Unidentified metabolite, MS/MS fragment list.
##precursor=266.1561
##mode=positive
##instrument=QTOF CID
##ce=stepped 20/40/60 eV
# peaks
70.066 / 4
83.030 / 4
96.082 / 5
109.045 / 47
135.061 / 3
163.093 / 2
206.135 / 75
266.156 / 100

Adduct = [M+H]+
Formula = C15H20FNO2
Smiles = O=C(O)CCN1CCC(Cc2ccc(F)cc2)CC1
Name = 3-{4-[(4-fluorophenyl)methyl]piperidin-1-yl}propanoic acid
